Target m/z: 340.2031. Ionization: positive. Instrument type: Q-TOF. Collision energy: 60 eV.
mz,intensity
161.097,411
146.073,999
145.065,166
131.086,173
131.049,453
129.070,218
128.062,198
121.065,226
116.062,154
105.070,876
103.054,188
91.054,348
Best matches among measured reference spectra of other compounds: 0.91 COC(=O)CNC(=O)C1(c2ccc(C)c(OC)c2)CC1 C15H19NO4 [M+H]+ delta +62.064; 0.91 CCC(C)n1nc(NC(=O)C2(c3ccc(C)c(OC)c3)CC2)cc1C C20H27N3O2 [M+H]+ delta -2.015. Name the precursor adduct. [M+H]+. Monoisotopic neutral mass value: 339.1947. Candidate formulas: C19H30ClNO2 (-2.0 ppm), C20H25N3O2 (+3.4 ppm), C10H29N9S2 (-8.6 ppm), C14H30ClN3O4 (+9.8 ppm); 28 CHNOPSFCl formulas within 10 ppm. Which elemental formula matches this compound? C20H25N3O2. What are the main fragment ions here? 146.073 C8H8N3+, 131.049 C9H7O+, 105.070 C8H9+. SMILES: COc1cc(C2(C(=O)N3CCCC(n4ccnc4)C3)CC2)ccc1C.
